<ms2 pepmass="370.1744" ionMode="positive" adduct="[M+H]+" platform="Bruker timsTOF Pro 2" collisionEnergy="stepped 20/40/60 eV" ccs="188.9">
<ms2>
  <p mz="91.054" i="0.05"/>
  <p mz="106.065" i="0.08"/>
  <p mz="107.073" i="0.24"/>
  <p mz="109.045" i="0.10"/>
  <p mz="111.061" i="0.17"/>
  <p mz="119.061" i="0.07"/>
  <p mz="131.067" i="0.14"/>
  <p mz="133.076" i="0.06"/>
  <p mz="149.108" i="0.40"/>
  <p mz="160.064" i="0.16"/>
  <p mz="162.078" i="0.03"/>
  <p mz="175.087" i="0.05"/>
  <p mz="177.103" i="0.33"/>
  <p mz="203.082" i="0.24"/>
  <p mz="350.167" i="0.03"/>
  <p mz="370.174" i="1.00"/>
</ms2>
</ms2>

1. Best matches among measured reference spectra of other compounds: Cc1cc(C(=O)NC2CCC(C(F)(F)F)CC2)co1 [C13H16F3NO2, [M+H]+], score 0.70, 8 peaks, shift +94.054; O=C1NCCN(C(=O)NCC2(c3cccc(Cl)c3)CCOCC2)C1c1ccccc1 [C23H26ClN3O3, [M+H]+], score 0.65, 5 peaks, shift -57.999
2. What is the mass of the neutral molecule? 369.1664
3. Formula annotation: C18H22F3N3O2
4. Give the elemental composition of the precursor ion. C18H23F3N3O2+
5. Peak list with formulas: 203.082 C11H11N2O2+; 149.108 C9H13N2+; 131.067 C7H9F2+; 111.061 C7H8F+; 107.073 C7H9N+
6. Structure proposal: CC1C(=O)Nc2cc(C(=O)NC(C3CCCC3)C(F)(F)F)ccc2N1C
